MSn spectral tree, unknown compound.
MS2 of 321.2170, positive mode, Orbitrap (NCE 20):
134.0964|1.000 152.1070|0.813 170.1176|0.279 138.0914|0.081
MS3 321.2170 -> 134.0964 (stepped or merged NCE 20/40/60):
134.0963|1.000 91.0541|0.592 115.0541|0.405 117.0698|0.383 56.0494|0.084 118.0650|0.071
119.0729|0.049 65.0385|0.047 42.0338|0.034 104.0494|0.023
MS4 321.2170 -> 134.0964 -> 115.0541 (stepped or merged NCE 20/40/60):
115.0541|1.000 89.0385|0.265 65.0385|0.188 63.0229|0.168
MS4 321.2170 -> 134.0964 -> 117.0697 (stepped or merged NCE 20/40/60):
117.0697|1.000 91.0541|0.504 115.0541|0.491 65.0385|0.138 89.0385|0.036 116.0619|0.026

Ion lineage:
C18H29N2O3+ -(C9H17NO3)-> C9H12N+ -(H5N)-> C9H7+
C18H29N2O3+ -(C9H17NO3)-> C9H12N+ -(H3N)-> C9H9+
ADDUCT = [M+H]+
FORMULA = C18H28N2O3
SMILES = COC(C1CCCN1)C(C)C(=O)NC(C)C(O)c1ccccc1
NAME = Dap-NE
